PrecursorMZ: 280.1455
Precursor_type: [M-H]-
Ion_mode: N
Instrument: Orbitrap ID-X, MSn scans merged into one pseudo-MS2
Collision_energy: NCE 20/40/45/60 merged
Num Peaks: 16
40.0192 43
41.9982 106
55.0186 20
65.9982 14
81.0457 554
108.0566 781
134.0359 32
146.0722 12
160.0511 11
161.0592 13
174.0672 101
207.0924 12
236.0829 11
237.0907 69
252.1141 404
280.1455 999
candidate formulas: C17H19N3O (-0.1 ppm), C9H21ClFN7 (-1.1 ppm), C7H17F2N9O (+1.3 ppm), C12H19F4N3 (+4.5 ppm); 6 CHNOPSFCl formulas within 5 ppm
formula: C17H19N3O
fragments: 252.1141 C15H14N3O-, 237.0907 C14H11N3O-, 174.0672 C9H8N3O-, 134.0359 C6H4N3O-, 108.0566 C5H6N3-, 81.0457 C4H5N2-, 41.9982 CNO-
smiles: Cc1ncc(NC(=O)C2(Cc3ccccc3)CCC2)cn1
